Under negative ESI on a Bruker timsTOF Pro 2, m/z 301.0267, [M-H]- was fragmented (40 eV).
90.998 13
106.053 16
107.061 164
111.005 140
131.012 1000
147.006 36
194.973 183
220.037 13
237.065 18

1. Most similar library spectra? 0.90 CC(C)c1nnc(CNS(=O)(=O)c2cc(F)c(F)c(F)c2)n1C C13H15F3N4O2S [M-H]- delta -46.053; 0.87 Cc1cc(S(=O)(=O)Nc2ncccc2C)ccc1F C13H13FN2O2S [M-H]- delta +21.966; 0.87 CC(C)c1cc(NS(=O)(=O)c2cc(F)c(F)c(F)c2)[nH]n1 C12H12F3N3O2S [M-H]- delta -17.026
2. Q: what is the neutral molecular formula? C12H9F3N2O2S
3. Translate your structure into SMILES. Cc1ccncc1NS(=O)(=O)c1cc(F)c(F)c(F)c1
4. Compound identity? 3,4,5-trifluoro-N-(4-methylpyridin-3-yl)benzene-1-sulfonamide
